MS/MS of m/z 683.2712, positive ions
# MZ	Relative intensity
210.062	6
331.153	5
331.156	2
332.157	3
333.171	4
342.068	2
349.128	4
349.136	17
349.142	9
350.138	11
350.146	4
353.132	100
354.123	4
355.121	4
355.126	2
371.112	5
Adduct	[2M+Na]+
Formula	C18H22N2O2S
Smiles	Cc1cccc(C)c1NC(=O)CN(C)C(=O)CCc1cccs1
Instrument	Bruker timsTOF Pro 2
Collision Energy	20 eV
Ccs	243.5
